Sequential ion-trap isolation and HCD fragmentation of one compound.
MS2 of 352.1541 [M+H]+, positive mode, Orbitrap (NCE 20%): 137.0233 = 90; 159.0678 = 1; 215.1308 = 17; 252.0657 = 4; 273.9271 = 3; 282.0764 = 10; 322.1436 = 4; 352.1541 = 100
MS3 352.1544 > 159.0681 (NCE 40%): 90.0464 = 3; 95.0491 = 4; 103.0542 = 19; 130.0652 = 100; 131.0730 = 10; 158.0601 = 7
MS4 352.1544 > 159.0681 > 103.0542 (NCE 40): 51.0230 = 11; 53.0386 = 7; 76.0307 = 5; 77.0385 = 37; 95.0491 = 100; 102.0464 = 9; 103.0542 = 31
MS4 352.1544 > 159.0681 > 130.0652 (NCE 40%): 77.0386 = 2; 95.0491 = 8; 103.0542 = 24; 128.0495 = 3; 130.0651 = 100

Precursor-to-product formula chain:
C21H22NO4+ -(C11H13O3)-> C10H9NO+ -(C2H2NO)-> C8H7+
C21H22NO4+ -(C11H13O3)-> C10H9NO+ -(CHO)-> C9H8N+
Anyone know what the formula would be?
C21H21NO4
In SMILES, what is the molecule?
c12cc3c(cc1OCC21C(=O)N(CCCCC)c2ccccc21)OCO3
